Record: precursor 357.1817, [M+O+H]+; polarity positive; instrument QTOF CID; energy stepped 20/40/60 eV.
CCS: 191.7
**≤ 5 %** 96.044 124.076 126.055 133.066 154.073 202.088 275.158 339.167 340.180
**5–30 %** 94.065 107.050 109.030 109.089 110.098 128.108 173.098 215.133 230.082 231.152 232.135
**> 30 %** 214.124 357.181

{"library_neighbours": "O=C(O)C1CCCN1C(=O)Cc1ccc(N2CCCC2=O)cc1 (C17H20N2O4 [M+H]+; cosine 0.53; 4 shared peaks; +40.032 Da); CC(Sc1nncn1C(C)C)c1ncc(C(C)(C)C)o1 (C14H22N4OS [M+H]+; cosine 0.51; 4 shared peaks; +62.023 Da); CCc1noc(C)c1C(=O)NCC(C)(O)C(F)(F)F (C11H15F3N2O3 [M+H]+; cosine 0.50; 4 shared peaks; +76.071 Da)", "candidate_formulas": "C20H24N2O3 (+2.4 ppm), C10H22F6N6 (-4.4 ppm), C16H28F3O2P (+4.7 ppm), C15H30F2N2S2 (-6.9 ppm), C18H23F3N2O (+9.6 ppm); 41 CHNOPSFCl formulas within 10 ppm", "formula": "C20H24N2O3", "smiles": "Cc1ccc(C(=O)NC2CC3(CCN(C)CC3)Oc3ccccc32)o1"}
